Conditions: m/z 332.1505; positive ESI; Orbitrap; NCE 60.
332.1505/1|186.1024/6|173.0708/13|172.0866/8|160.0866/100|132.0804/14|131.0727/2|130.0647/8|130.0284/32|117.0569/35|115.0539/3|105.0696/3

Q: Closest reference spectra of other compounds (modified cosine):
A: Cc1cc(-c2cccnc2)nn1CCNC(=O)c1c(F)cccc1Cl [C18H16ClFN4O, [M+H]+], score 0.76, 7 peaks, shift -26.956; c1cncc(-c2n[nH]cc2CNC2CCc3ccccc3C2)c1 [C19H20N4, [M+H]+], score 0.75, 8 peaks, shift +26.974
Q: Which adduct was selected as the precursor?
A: [M+H]+
Q: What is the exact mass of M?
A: 331.1433
Q: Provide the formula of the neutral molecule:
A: C19H17N5O
Q: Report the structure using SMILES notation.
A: Cc1cc(-c2ccncc2)nn1CCNC(=O)c1cccc(C#N)c1
